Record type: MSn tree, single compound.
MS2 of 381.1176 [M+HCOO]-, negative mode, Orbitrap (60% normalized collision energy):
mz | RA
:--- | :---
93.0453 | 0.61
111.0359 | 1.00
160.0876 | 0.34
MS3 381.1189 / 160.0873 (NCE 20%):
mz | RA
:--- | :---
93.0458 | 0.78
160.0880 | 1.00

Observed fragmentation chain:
C17H16F3N4O3-, minus C8H6F3NO3 gives C9H10N3-
Formula	C16H15F3N4O
Smiles	O=C(Nc1cc(F)cc(F)c1)N1CCN(c2ncccc2F)CC1
